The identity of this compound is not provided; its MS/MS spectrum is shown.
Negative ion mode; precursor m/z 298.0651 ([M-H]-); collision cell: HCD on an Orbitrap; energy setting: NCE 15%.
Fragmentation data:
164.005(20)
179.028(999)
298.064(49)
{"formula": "C15H13N3O2S", "smiles": "COc1ccc2nc(NC(=O)Nc3ccccc3)sc2c1", "name": "Frentizole"}
